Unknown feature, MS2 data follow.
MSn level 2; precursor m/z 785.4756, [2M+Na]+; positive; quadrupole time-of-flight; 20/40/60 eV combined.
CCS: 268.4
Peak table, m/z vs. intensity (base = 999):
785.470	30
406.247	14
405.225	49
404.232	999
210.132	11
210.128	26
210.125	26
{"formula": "C23H31N3O2", "rdbe": "10", "smiles": "CCN(c1ccccc1)c1ccc(CNC(=O)N2CC(C)C(C)(CO)C2)cc1"}
